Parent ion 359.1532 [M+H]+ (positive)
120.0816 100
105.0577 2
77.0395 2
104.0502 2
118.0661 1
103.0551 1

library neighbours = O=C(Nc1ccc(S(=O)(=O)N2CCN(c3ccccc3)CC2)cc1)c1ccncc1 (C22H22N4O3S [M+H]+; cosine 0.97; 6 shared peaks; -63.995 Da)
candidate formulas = C19H28Cl2O2 (-2.0 ppm), C20H23ClN2O2 (+3.1 ppm), C12H28Cl2N6S (-3.9 ppm), C15H21ClF2N6 (-7.0 ppm); 77 CHNOPSFCl formulas within 10 ppm
formula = C20H23ClN2O2
smiles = CN(CC(=O)N1CCC(Oc2ccccc2Cl)CC1)c1ccccc1
instrument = Bruker timsTOF Pro 2
collision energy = 40 eV
ccs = 187.6
